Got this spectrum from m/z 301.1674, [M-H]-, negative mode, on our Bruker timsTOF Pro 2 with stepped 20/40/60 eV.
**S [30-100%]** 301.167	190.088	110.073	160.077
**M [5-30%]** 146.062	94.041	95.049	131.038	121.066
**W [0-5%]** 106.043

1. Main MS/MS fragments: 190.088 C11H12NO2-; 160.077 C10H10NO-; 146.062 C9H8NO-; 121.066 C8H9O-; 110.073 C5H8N3-; 95.049 C6H7O-; 94.041 C4H4N3-
2. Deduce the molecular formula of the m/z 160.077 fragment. C10H10NO-
3. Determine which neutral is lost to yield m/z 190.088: C5H9N3
4. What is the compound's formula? C16H22N4O2
5. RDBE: 8
6. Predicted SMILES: CCc1cc(C(=O)NCCn2cnnc2C(C)C)ccc1O
